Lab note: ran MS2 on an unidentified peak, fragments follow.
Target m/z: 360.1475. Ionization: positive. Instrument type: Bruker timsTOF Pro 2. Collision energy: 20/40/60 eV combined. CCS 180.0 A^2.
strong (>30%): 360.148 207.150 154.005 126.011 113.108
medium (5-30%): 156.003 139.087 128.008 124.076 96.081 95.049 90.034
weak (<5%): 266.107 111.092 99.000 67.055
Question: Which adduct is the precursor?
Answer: [M+H]+
Question: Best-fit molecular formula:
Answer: C19H22ClN3O2
Question: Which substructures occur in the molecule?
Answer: amide, pyridine, piperidine, pyrrolidine, aryl chloride
Question: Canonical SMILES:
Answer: C(=O)(C1CC12CC2)N1CC2CC1CN(C(=O)Cc1ccc(Cl)cn1)C2
